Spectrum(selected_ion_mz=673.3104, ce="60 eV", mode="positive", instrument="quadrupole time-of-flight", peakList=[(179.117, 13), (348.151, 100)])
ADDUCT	[2M+Na]+
FORMULA	C16H21F2N3O2
FRAGMENTS	179.117 C8H16N2NaO+
RDBE	7
SMILES	CC(=O)N1CCC(CN(C)C(=O)NCc2cc(F)ccc2F)C1
